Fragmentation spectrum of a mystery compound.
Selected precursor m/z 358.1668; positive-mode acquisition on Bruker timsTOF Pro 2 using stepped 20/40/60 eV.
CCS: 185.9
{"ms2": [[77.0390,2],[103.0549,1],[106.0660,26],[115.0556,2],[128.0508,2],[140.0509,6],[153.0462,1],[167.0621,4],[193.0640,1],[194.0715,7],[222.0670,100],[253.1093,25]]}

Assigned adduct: [M+H]+. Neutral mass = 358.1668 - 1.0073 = 357.1595 Da.
53 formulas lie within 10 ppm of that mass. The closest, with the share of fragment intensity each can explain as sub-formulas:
C21H19N5O +1.6 ppm, 100%
C18H20FN5O2 -1.6 ppm, 100%
C18H23N5OS -7.9 ppm, 100%
Candidate C21H19N5O preferred (+1.6 ppm, RDBE 15); candidates such as C18H20FN5O2 achieve the same coverage only with more heteroatom kinds.
Consistent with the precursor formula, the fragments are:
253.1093 C14H13N4O+, loss of C7H7N
222.0670 C13H8N3O+, loss of C8H12N2
194.0715 C12H8N3+, loss of C9H12N2O
106.0660 C7H8N+, loss of C14H12N4O
Likely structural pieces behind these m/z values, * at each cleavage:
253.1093 *N(C)C(=O)c1cnn2c(-c3ccccc3)ccnc12
222.0670 *C(=O)c1cnn2c(-c3ccccc3)ccnc12
194.0715 *c1cnn2c(-c3ccccc3)ccnc12
106.0660 *CCc1ccncc1
The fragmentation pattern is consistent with CN(CCc1ccncc1)C(=O)c1cnn2c(-c3ccccc3)ccnc12, formula C21H19N5O.
